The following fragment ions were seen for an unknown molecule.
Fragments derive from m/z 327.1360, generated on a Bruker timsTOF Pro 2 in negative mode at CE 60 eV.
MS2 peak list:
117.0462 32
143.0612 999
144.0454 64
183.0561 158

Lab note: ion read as [M-H]-, so M = 327.1360 + 1.0073 = 328.1433 Da.
10 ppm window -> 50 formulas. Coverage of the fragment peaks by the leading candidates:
C19H16N6 -1.1 ppm, 100%
C18H20N2O4 +3.0 ppm, 100%
C16H17FN6O -4.6 ppm, 100%
C8H19ClF2N10 -5.5 ppm, 97%
C18H21ClN4 -6.7 ppm, 100%
Coverage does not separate C18H20N2O4 from C19H16N6; the formula is C18H20N2O4 (+3.0 ppm, RDBE 10).
Fragment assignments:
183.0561 C11H7N2O-, loss of C7H12O3
144.0454 C9H6NO-, loss of C9H13NO3
143.0612 C9H7N2-, loss of C9H12O4
The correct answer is ethyl 4-[2-(cyclopropylmethoxy)acetamido]quinoline-2-carboxylate, C18H20N2O4, SMILES CCOC(=O)c1cc(NC(=O)COCC2CC2)c2ccccc2n1.
